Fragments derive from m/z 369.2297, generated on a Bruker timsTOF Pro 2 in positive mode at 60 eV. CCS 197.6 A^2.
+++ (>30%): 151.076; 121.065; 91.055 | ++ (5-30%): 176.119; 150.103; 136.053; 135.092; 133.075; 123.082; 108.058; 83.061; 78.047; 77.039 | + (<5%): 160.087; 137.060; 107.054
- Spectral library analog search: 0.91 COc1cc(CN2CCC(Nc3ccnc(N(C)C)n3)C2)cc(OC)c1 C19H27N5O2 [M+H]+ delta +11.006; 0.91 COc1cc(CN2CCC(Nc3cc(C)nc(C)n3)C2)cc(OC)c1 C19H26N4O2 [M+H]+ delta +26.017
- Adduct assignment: [M+H]+
- Monoisotopic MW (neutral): 368.2212
- Write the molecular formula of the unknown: C21H28N4O2
- What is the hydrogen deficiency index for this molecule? 10
- Suggested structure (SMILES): COc1cc(CN2CCC(Nc3cc(C)nc(C4CC4)n3)C2)cc(OC)c1
